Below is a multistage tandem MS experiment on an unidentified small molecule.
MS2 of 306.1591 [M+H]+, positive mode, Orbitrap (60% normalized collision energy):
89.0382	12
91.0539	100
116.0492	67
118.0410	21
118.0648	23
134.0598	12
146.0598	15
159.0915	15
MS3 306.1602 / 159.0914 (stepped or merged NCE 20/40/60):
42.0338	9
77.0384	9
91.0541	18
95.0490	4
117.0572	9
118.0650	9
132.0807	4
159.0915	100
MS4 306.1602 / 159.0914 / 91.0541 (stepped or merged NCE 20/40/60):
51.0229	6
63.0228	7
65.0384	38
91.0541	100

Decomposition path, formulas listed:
C19H20N3O+, minus C9H9NO gives C10H11N2+, minus C3H4N2 gives C7H7+
Formula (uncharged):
C19H19N3O
Structure, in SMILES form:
COc1ccccc1C(C#N)N1N=C(C)CC1c1ccccc1
